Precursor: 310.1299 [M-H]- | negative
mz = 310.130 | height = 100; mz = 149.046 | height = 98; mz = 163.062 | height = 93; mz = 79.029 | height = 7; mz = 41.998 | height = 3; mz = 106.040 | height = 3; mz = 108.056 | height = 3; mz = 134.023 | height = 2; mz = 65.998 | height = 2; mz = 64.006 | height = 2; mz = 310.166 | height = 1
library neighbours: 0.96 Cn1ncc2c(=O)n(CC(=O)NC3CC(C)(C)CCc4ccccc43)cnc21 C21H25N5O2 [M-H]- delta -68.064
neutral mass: 311.1382
candidate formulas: C11H17F4N5O (+0.8 ppm), C15H21NO6 (+0.9 ppm), C9H22FN7S2 (+3.1 ppm), C16H17N5O2 (-3.4 ppm); 14 CHNOPSFCl formulas within 5 ppm
formula: C16H17N5O2
rdbe: 11
groups: amide; benzene ring; pyrazole; pyrimidine
smiles: c1cc(C)c(C)cc1NC(=O)Cn1cnc2c(cnn2C)c1=O
instrument: Orbitrap ID-X
collision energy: merged NCE 20/30/60
